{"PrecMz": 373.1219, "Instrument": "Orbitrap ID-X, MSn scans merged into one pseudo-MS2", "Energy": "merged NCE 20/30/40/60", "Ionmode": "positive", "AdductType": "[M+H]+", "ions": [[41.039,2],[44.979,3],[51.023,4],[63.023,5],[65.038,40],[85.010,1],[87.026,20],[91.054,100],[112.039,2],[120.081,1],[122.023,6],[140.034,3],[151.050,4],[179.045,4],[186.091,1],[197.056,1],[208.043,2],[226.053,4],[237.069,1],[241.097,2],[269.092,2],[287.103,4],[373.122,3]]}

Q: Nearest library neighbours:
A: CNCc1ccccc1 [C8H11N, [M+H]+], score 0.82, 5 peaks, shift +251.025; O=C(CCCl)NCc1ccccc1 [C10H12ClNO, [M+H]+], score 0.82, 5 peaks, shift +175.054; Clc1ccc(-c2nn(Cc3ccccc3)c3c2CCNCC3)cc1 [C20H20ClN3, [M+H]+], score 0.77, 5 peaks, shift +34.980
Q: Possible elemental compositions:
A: C19H20N2O4S (+0.7 ppm), C9H16ClF3N10O (-0.8 ppm), C27H16O2 (-1.1 ppm), C14H18ClF5N4 (+1.6 ppm); 63 CHNOPSFCl formulas within 5 ppm
Q: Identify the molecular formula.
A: C19H20N2O4S
Q: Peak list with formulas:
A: 287.103 C15H15N2O4+; 179.045 C8H7N2O3+; 151.050 C7H7N2O2+; 122.023 C6H4NO2+; 91.054 C7H7+; 87.026 C4H7S+; 63.023 C5H3+; 51.023 C4H3+
Q: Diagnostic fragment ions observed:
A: 91.054 = benzyl/tropylium
Q: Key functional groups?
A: ester; amide; thioether; benzene ring; pyridine
Q: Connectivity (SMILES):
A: O=C(CNC(=O)c1cccnc1OC1CCSC1)OCc1ccccc1
